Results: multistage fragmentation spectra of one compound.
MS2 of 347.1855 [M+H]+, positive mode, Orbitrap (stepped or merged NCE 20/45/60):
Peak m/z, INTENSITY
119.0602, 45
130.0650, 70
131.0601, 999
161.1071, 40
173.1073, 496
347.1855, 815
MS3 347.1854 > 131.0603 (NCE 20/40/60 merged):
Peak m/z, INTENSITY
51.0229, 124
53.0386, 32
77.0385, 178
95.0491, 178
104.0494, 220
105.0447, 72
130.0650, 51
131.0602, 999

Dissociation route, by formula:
C21H23N4O+ -(C13H16N2O)-> C8H7N2+
From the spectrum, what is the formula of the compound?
C21H22N4O
Can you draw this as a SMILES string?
CC(C)n1cnc2cc(CNC(=O)Cc3c[nH]c4ccccc34)ccc21
What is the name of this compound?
2-(1H-INDOL-3-YL)-N-{[1-(PROPAN-2-YL)-1H-1,3-BENZODIAZOL-5-YL]METHYL}ACETAMIDE
